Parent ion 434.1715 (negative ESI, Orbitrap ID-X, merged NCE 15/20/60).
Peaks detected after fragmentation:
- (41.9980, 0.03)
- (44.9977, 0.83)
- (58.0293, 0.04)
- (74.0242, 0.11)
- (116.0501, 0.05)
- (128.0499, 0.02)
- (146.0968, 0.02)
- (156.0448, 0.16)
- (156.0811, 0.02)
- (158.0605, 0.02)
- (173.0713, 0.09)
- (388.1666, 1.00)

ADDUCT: [M+HCOO]-
FORMULA: C23H23N3O3
SMILES: C(C(=O)N1CC(CC2COCC(=O)N2)c2ccccc21)n1ccc2ccccc21
